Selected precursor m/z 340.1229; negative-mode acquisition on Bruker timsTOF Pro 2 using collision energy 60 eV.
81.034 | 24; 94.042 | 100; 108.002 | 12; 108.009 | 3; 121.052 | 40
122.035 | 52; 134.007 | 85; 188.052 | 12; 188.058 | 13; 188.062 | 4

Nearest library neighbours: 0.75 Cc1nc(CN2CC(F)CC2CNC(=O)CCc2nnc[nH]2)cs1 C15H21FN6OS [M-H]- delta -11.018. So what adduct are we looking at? [M-H]-. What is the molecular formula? C17H19N5OS. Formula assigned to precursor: C17H18N5OS-. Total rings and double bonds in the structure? 11. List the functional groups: amide, benzene ring, piperidine, thiazole. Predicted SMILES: N1(C(=O)CCc2nnc[nH]2)CCCC(c2nc3ccccc3s2)C1.
